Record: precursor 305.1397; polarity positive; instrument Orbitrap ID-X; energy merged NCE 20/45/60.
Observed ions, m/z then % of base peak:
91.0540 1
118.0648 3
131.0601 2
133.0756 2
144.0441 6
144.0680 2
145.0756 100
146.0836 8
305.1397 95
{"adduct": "[M+H]+", "formula": "C18H16N4O", "smiles": "Cn1cnc2cc(CNC(=O)c3ccc4cc[nH]c4c3)ccc21", "name": "N-[(1-METHYL-1H-1,3-BENZODIAZOL-5-YL)METHYL]-1H-INDOLE-6-CARBOXAMIDE"}
